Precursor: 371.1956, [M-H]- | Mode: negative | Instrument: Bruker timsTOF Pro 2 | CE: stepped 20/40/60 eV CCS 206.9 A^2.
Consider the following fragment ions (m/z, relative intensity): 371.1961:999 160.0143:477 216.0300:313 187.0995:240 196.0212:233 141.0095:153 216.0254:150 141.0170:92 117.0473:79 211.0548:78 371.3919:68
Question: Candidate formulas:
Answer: C19H27F3N2O2 (+1.1 ppm), C19H33ClN2OS (+7.2 ppm), C10H29FN10S2 (+7.2 ppm), C15H34Cl2N4O2 (-8.1 ppm), C18H35Cl2FO2 (+8.2 ppm); 56 CHNOPSFCl formulas within 10 ppm
Question: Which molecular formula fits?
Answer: C19H27F3N2O2
Question: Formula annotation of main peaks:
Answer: 196.0212 C9H4F2NO2-, 160.0143 C7H3F3O-
Question: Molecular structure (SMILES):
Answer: FC(F)(F)c1ccc(O)cc1C(=O)NCC(C)(C)N1CCCC(CC)C1
